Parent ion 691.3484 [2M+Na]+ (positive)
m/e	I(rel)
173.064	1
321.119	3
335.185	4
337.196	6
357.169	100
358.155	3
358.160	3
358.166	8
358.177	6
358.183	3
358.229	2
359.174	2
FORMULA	C20H22N4O
FRAGMENTS	357.169 C20H22N4NaO+
RDBE	12
INSTRUMENT	Bruker timsTOF Pro 2
COLLISION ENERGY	60 eV
CCS	259.3
